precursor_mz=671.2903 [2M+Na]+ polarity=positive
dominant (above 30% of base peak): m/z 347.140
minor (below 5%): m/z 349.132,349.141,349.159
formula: C16H24N2O3S
fragments: 347.140 C16H24N2NaO3S+
instrument: Bruker timsTOF Pro 2
collision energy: 20 eV
ccs: 259.4
